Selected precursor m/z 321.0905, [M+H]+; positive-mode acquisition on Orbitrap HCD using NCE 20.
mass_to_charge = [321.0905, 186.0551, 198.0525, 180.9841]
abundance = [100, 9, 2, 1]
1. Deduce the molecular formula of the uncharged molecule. C15H16N2O4S
2. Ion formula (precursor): C15H17N2O4S+
3. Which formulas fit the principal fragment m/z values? 186.0551 C11H8NO2+
4. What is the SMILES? COc1cc(C(=O)N2CCS(=O)(=O)CC2)c2ccccc2n1
